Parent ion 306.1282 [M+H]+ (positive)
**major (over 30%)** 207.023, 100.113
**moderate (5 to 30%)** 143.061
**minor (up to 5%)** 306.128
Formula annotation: C15H19N3O2S. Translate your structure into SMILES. CC1CCN(S(=O)(=O)Nc2cccc3cccnc23)CC1. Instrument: Bruker timsTOF Pro 2. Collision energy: 20 eV. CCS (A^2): 167.8.
